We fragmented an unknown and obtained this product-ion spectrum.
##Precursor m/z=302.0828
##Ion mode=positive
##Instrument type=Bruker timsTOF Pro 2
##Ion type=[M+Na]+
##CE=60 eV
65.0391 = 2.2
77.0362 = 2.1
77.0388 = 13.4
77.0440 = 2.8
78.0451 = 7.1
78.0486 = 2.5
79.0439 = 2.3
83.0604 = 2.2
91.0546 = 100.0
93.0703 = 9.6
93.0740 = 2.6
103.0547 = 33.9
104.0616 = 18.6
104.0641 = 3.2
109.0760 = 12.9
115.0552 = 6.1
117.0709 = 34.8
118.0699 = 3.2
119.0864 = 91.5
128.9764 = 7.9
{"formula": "C14H17NO3S", "groups": "benzene ring", "smiles": "Cc1ccc(C)c(CS(=O)(=O)Cc2cc(C)on2)c1"}
